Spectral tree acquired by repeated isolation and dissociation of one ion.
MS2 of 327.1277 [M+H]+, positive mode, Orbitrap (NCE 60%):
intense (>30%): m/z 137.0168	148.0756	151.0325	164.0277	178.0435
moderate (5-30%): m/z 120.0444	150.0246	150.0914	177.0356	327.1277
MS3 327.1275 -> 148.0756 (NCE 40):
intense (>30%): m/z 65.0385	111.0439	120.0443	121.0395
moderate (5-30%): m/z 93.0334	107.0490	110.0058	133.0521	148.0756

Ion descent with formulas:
C17H19N4OS+ -(C8H9N3S)-> C9H10NO+
{"formula": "C17H18N4OS", "smiles": "COc1cccc(N2CCN(c3nc4cnccc4s3)CC2)c1"}
